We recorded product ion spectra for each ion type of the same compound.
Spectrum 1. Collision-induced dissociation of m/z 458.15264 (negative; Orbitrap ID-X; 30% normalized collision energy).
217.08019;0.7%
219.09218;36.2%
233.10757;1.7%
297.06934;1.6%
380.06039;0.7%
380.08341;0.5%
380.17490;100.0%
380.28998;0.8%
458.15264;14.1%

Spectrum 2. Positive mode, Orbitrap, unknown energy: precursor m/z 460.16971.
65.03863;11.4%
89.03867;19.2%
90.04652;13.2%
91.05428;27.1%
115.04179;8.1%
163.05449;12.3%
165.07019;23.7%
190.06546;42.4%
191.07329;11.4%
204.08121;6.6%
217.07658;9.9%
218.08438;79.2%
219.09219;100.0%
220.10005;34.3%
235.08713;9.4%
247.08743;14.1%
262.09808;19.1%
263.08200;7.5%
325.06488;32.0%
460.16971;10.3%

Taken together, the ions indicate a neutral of 459.1599 from 458.15264 as [M-H]-; 459.1624 from 460.16971 as [M+H]+.
Question: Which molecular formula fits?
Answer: C26H25N3O3S
Question: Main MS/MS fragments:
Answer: from the [M-H]- precursor, 219.09218 C15H11N2-
Question: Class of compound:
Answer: Quinolines and derivatives / Phenylquinolines
Question: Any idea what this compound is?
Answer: Pavinetant
Question: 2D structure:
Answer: CCC(NC(=O)c1c(NS(C)(=O)=O)c(-c2ccccc2)nc2ccccc12)c1ccccc1
